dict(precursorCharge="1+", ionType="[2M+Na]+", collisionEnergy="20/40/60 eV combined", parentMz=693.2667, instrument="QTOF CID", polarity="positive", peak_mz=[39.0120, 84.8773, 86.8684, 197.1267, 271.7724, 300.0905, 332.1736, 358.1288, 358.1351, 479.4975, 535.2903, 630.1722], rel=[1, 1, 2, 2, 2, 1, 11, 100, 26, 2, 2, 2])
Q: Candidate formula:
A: C17H22ClN3O2
Q: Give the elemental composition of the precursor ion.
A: C34H44Cl2N6NaO4+
Q: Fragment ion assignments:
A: 358.1288 C17H22ClN3NaO2+
Q: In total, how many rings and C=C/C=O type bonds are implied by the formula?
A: 8
Q: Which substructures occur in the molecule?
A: methoxy, tertiary amine, benzene ring, piperidine, aryl chloride
Q: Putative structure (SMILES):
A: COc1ccc(CN2CCCC(c3nnc(C)o3)C2C)cc1Cl
